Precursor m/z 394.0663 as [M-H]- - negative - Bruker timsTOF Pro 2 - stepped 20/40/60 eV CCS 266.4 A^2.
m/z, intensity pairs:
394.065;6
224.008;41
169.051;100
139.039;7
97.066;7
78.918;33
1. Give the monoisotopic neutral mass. 395.0732
2. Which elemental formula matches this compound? C18H22BrNO4
3. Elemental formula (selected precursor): C18H21BrNO4-
4. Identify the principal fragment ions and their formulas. 224.008 C10H11BrN-, 169.051 C8H9O4-, 139.039 C7H7O3-, 97.066 C6H9O-, 78.918 Br-
5. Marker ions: 78.918 = bromide
6. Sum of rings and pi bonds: 8
7. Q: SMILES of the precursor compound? CC1(C)CN(C(=O)C2(CC(=O)O)CCOCC2)c2cc(Br)ccc21
